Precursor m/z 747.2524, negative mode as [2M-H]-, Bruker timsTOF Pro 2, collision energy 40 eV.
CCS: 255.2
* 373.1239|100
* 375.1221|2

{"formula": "C19H22N2O4S", "precursor_ion": "C38H43N4O8S2-"}
